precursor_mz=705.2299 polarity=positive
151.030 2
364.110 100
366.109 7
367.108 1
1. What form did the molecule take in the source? [2M+Na]+
2. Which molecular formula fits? C18H19N3O2S
3. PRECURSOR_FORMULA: C36H38N6NaO4S2+
4. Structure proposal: CN(Cc1nccs1)C(=O)NC(c1cc2ccccc2o1)C1CC1
5. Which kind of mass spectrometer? Bruker timsTOF Pro 2
6. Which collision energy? 40 eV
7. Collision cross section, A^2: 250.5
